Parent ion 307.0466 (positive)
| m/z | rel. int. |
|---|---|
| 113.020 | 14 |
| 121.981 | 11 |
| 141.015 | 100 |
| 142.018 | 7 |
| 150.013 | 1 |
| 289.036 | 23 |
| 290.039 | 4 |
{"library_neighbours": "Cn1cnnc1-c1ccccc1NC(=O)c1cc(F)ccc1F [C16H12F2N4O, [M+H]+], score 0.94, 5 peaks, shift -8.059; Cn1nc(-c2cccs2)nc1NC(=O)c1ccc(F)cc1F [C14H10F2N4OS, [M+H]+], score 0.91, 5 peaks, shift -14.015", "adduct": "[M+H]+", "candidate_formulas": "C7H7F5N4O4 (+1.9 ppm), C13H8F2N4OS (+2.1 ppm), C15H6F4N2O (-7.5 ppm), C9H11ClN4O6 (+8.5 ppm); 74 CHNOPSFCl formulas within 10 ppm", "formula": "C13H8F2N4OS", "rdbe": "11", "groups": "amide; nitrile; thioether; benzene ring; imidazole; aryl fluoride", "smiles": "N#Cc1c(NC(=O)c2cccc(F)c2F)nc2n1CCS2", "instrument": "Bruker timsTOF Pro 2", "collision_energy": "40 eV", "ccs": "166.6"}
